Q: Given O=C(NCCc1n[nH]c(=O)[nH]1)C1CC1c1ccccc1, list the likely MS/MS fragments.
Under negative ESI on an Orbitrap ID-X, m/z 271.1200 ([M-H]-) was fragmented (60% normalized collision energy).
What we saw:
40.019:3 C2H2N-; 41.998:100 CNO-; 55.030:5; 98.036:73 C3H4N3O-; 110.036:8 C4H4N3O-; 127.062:12 C4H7N4O-
